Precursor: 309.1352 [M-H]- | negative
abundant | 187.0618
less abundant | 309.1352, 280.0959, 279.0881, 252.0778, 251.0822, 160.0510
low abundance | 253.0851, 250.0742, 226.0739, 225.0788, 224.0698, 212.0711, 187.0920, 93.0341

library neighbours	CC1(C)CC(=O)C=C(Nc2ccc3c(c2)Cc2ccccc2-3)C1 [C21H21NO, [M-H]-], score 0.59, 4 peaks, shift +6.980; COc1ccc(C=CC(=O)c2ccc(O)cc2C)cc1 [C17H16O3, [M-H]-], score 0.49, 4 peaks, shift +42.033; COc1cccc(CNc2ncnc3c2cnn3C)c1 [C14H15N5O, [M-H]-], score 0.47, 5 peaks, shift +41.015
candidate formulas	C12H19ClN8 (+1.1 ppm), C17H18N4O2 (-1.6 ppm), C8H20FN8O2P (-2.0 ppm), C10H23FN6S2 (+4.9 ppm); 18 CHNOPSFCl formulas within 5 ppm
formula	C17H18N4O2
rdbe	11
groups	ketone; benzene ring
smiles	CCOc1ccc(C2C3=C(CCCC3=O)Nc3ncnn32)cc1
instrument	Orbitrap ID-X
collision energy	NCE 45%
